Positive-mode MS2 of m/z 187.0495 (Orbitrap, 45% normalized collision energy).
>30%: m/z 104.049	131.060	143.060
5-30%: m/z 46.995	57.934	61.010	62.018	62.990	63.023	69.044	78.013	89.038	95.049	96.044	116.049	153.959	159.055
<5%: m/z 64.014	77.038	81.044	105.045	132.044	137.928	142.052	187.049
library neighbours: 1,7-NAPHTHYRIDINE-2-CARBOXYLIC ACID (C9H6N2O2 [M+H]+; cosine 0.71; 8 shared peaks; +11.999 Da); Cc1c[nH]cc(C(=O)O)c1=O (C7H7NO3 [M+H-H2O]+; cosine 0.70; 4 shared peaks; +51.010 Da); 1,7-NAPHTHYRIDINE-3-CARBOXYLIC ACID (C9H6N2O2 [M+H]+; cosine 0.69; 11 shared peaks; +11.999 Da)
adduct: [M+H-H2O]+
candidate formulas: C8H10F2N2S (-2.4 ppm), C5H8F4N2O2 (+2.9 ppm), C10H8N2O3 (-3.4 ppm); 6 CHNOPSFCl formulas within 5 ppm
formula: C10H8N2O3
precursor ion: C10H7N2O2+
fragments: 159.055 C9H7N2O+; 143.060 C9H7N2+; 131.060 C8H7N2+; 95.049 C6H7O+; 63.023 C5H3+
neutral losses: CO (carbon monoxide) to 159.055, CO2 (carbon dioxide) to 143.060
smiles: c1(O)ccc(-n2ccnc2)cc1C(=O)O
